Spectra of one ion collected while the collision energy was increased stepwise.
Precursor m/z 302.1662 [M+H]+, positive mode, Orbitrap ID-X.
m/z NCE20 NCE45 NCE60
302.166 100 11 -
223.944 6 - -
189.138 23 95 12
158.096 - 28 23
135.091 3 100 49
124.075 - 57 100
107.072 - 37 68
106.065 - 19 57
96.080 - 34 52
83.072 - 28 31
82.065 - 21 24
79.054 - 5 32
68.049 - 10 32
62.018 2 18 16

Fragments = 189.138 C12H17N2+; 158.096 C11H12N+; 135.091 C8H11N2+; 107.072 C7H9N+; 106.065 C7H8N+; 96.080 C6H10N+; 83.072 C5H9N+; 82.065 C5H8N+
Formula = C17H20FN3O
Smiles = Cc1cccc(CN2CCC(COc3ccc(F)cn3)C2)n1
Name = 2-[(3-{[(5-fluoropyridin-2-yl)oxy]methyl}pyrrolidin-1-yl)methyl]-6-methylpyridine
